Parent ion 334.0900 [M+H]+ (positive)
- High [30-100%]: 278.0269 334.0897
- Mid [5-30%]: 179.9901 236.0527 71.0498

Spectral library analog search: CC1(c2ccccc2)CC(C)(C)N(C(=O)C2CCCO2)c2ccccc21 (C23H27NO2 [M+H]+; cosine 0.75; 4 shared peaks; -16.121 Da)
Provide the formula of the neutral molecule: C12H19N3O4S2
Formula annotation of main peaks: 278.0269 C8H12N3O4S2+; 236.0527 C7H14N3O2S2+; 71.0498 C4H7O+
What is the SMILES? N(C(=O)C1CCCO1)c1ncc(S(=O)(=O)NC(C)(C)C)s1
Known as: (2R)-N-[5-(tert-butylsulfamoyl)-1,3-thiazol-2-yl]oxolane-2-carboxamide
MS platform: Bruker timsTOF Pro 2
Collision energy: 20 eV
Collision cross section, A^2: 180.1
